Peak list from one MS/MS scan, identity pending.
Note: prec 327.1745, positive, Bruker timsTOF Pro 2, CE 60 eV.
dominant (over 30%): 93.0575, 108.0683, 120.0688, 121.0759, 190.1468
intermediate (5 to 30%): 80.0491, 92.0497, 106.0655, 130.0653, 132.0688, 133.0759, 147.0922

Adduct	[M+H]+
Neutral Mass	326.1664
Formula	C16H26N2O3S
Groups	methoxy; aniline nitrogen; sulfonamide; benzene ring
Smiles	COC(C)CS(=O)(=O)Nc1cccc(N2CCCCCC2)c1
